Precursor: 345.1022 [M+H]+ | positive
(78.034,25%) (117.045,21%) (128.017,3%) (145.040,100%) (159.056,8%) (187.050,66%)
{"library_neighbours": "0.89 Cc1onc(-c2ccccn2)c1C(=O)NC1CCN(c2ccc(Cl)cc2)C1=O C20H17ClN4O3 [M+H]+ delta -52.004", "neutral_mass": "344.0943", "candidate_formulas": "C10H15F3N4O6 (+1.6 ppm), C16H16N4O3S (+1.8 ppm), C12H20F3N2O2PS (+4.1 ppm), C12H12N10OS (+9.6 ppm); 94 CHNOPSFCl formulas within 10 ppm", "formula": "C16H16N4O3S", "precursor_ion": "C16H17N4O3S+", "fragments": "187.050 C10H7N2O2+, 145.040 C8H5N2O+, 78.034 C5H4N+", "smiles": "COc1cc(CN(C)C(=O)c2c(-c3ccccn3)noc2C)sn1", "name": "N-[(3-methoxy-1,2-thiazol-5-yl)methyl]-N,5-dimethyl-3-(pyridin-2-yl)-1,2-oxazole-4-carboxamide", "instrument": "Bruker timsTOF Pro 2", "collision_energy": "40 eV", "ccs": "175.8"}
